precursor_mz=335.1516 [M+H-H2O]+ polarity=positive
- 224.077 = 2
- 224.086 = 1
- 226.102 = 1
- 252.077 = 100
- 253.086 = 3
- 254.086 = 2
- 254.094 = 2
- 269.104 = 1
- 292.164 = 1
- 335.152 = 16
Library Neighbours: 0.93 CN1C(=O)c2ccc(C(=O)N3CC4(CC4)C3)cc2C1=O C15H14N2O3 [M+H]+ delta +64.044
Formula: C19H20N4O3
Smiles: Cn1c(=O)[nH]c2ncc(-c3cccc(C(=O)NC4CC(C)(O)C4)c3)cc21
Name: 3-{1-methyl-2-oxo-1H,2H,3H-imidazo[4,5-b]pyridin-6-yl}-N-[(1r,3s)-3-hydroxy-3-methylcyclobutyl]benzamide
Instrument: Bruker timsTOF Pro 2
Collision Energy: 20 eV
Ccs: 196.8
